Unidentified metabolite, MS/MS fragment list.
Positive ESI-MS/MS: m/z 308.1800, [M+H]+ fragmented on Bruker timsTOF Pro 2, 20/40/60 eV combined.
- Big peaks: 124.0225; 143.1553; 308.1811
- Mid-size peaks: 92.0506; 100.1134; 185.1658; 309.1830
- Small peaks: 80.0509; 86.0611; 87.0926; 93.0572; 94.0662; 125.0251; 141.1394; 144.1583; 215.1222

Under [M+H]+, neutral M equals 308.1800 - 1.0073 = 307.1727 Da.
Note: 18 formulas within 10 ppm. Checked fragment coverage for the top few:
C16H25N3OS +2.9 ppm, 83%
C9H22FN9S +7.9 ppm, 77%
C13H21N7O2 -9.6 ppm, 53%
The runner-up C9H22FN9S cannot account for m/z 185.1658, which C16H25N3OS explains as C10H21N2O+.
Scoring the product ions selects C16H25N3OS (mass error +2.9 ppm, RDBE 6).
Explaining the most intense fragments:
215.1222 C10H19N2OS+, loss of C6H7N
185.1658 C10H21N2O+, loss of C6H5NS
143.1553 C8H19N2+, loss of C8H7NOS
124.0225 C6H6NS+, loss of C10H20N2O
100.1134 C6H14N+, loss of C10H12N2OS
94.0662 C6H8N+, loss of C10H18N2OS
92.0506 C6H6N+, loss of C10H20N2OS
86.0611 C4H8NO+, loss of C12H18N2S
Product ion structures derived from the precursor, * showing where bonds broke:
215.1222 *SCC(=O)N1CCN(C)CC1C(C)C
185.1658 *CC(=O)N1CCN(C)CC1C(C)C
143.1553 *N1CCN(C)CC1C(C)C
124.0225 *SCc1cccnc1
Pretty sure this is CC(C)C1CN(C)CCN1C(=O)CSCc1cccnc1 - formula checks out as C16H25N3OS.
